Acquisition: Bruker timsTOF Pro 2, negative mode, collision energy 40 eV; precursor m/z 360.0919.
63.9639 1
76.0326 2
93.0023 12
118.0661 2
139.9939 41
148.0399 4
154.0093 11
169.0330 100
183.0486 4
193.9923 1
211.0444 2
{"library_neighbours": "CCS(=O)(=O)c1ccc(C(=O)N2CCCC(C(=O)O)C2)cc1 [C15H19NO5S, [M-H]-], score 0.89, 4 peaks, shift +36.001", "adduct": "[M-H]-", "neutral_mass": "361.0984", "formula": "C18H19NO5S", "precursor_ion": "C18H18NO5S-", "groups": "carboxylic acid; amide; sulfone; benzene ring", "smiles": "CCS(=O)(=O)c1ccc(C(=O)N(CC(=O)O)Cc2ccccc2)cc1"}
